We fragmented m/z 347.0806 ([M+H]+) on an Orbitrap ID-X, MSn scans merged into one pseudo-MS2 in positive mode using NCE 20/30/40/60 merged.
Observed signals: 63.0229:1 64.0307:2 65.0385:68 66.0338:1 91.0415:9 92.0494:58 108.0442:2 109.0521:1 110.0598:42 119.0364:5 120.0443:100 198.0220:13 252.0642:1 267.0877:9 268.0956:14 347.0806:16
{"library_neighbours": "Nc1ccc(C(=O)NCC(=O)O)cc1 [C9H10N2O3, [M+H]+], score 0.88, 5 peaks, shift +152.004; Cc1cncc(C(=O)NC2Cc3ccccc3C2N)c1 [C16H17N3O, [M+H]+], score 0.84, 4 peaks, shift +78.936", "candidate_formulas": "C15H14N4O4S (-0.7 ppm), C16H7FN8O (+1.8 ppm), C11H21F2N2O2PS2 (-4.9 ppm); 57 CHNOPSFCl formulas within 5 ppm", "formula": "C15H14N4O4S", "fragments": "268.0956 C14H12N4O2+; 267.0877 C14H11N4O2+; 198.0220 C8H8NO3S+; 120.0443 C7H6NO+; 119.0364 C7H5NO+; 92.0494 C6H6N+; 91.0415 C6H5N+", "groups": "amide, aniline nitrogen, sulfonamide, benzene ring, pyridine", "smiles": "Cc1noc2ncc(NC(=O)c3cccc(NS(C)(=O)=O)c3)cc12"}
